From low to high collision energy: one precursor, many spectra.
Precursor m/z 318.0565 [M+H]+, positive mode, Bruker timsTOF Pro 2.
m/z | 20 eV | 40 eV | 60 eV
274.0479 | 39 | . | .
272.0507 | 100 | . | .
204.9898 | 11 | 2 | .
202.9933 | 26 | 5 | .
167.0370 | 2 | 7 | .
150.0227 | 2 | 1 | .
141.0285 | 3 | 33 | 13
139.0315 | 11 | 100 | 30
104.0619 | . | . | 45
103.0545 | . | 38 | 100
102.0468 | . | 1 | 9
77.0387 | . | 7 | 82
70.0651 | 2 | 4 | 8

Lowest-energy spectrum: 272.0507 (C12H15ClNO2S+) on top. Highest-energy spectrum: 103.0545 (C8H7+) on top.
What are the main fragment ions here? 272.0507 C12H15ClNO2S+, 202.9933 C8H8ClO2S+, 139.0315 C8H8Cl+, 104.0619 C8H8+, 103.0545 C8H7+, 77.0387 C6H5+
Neutral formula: C13H16ClNO4S
Annotated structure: Cc1cc(S(=O)(=O)N2CCCC2C(=O)O)c(C)cc1Cl
